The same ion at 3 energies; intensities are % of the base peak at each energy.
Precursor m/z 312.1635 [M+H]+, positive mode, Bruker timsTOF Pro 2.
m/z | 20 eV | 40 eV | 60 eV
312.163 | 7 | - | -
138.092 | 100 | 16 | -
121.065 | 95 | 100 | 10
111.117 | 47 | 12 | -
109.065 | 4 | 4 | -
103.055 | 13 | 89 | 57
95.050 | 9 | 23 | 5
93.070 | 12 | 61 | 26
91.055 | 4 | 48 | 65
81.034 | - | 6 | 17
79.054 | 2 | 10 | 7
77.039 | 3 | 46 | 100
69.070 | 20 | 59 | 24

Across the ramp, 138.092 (C8H12NO+) is the base peak at the low end and 77.039 (C6H5+) at the high end.
{"fragments": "138.092 C8H12NO+; 121.065 C8H9O+; 111.117 C8H15+; 103.055 C8H7+; 95.050 C6H7O+; 93.070 C7H9+; 91.055 C7H7+; 81.034 C5H5O+", "formula": "C16H25NO3S", "smiles": "CC1(CS(=O)(=O)N2CCCC2c2ccco2)CCCCC1"}
